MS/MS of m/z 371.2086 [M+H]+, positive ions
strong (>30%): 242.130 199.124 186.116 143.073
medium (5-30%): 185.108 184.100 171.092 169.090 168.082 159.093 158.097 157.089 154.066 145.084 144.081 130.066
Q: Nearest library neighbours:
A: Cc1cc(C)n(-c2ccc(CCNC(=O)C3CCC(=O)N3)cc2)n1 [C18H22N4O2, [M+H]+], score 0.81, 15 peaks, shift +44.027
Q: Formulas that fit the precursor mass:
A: C19H34Cl2F2 (+2.1 ppm), C17H33ClF2N2S (-2.1 ppm), C20H26N4O3 (+2.2 ppm), C10H24F6N8 (-4.0 ppm), C17H36Cl2N2S (+10.0 ppm); 56 CHNOPSFCl formulas within 10 ppm
Q: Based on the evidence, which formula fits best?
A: C20H26N4O3
Q: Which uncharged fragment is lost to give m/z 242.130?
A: C6H11NO2
Q: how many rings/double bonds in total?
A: 10
Q: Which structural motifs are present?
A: amide; alcohol; benzene ring; pyrrolidine; pyrazole
Q: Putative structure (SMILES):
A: Cc1cc(C)n(-c2ccc(CCNC(=O)C(=O)N3CCC(CO)C3)cc2)n1
Q: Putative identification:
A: N-{2-[4-(3,5-dimethyl-1H-pyrazol-1-yl)phenyl]ethyl}-2-[3-(hydroxymethyl)pyrrolidin-1-yl]-2-oxoacetamide
Q: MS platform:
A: Bruker timsTOF Pro 2
Q: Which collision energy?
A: 60 eV
Q: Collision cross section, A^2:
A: 181.8
